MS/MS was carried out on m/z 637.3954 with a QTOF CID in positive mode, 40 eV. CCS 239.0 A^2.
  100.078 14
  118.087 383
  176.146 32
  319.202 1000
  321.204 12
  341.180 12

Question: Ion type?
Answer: [2M+H]+
Question: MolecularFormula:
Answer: C18H26N2O3
Question: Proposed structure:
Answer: O=C(NC1CCCC(c2ccccc2)C1)N1CC(O)CC1CO
Question: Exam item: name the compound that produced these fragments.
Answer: (2S,4S)-4-hydroxy-2-(hydroxymethyl)-N-(3-phenylcyclohexyl)pyrrolidine-1-carboxamide
